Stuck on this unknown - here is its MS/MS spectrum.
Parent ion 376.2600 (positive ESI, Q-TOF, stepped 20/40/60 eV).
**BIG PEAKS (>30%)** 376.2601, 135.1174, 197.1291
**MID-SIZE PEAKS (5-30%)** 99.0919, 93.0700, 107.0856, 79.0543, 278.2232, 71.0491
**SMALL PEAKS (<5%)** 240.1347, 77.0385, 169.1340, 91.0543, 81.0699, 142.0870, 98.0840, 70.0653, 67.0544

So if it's [M+H]+, the molecule itself is 376.2600 - 1.0073 = 375.2527 Da.
Neutral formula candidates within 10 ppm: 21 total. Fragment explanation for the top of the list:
C14H33N9OS -0.4 ppm, 100%
C21H33N3O3 +1.4 ppm, 100%
C15H34N7O2P +4.2 ppm, 100%
Parsimony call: C21H33N3O3 (+1.4 ppm, RDBE 7) beats C14H33N9OS, which covers the fragments equally but needs more heteroatom kinds.
The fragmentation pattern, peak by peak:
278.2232 C16H28N3O+, loss of C5H6O2
197.1291 C10H17N2O2+, loss of C11H17NO
135.1174 C10H15+, loss of C11H19N3O3
107.0856 C8H11+, loss of C13H23N3O3
99.0919 C5H11N2+, loss of C16H23NO3
93.0700 C7H9+, loss of C14H25N3O3
79.0543 C6H7+, loss of C15H27N3O3
Conclusion: N-(adamantan-1-yl)-2-[4-(oxolane-2-carbonyl)piperazin-1-yl]acetamide, C21H33N3O3, O=C(CN1CCN(C(=O)C2CCCO2)CC1)NC12CC3CC(CC(C3)C1)C2.
